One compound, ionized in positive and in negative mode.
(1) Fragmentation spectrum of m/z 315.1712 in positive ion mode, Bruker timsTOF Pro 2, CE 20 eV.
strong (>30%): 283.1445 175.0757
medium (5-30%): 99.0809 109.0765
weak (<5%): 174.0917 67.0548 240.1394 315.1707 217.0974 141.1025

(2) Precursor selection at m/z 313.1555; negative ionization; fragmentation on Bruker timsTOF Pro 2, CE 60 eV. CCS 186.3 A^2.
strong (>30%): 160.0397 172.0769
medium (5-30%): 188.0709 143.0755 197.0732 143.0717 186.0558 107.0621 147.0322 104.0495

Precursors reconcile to 314.1639 from 315.1712 as [M+H]+, 314.1628 from 313.1555 as [M-H]-.
1. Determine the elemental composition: C18H22N2O3
2. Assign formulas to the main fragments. from the [M-H]- precursor, 197.0732 C12H9N2O-; 186.0558 C11H8NO2-; 107.0621 C6H7N2-
3. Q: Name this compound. 3-[3-(1-methoxycyclopentyl)-1,2,4-oxadiazol-5-yl]-5,6,7,8-tetrahydronaphthalen-2-ol
4. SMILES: COC1(c2noc(-c3cc4c(cc3O)CCCC4)n2)CCCC1
